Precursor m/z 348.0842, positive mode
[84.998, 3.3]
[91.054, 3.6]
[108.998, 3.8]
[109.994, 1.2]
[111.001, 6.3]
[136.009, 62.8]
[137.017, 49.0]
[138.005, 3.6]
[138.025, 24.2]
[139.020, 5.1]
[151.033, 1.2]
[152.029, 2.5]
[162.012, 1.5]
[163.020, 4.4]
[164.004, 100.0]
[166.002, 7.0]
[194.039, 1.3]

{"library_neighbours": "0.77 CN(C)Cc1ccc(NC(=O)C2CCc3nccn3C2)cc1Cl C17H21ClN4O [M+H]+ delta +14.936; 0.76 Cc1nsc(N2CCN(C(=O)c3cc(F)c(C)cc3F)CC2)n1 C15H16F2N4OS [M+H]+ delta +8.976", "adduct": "[M+H]+", "formula": "C16H17N3O2S2", "smiles": "O=C(Cc1cn2ccsc2n1)NCCS(=O)Cc1ccccc1", "instrument": "Bruker timsTOF Pro 2", "collision_energy": "60 eV", "ccs": "176.1"}
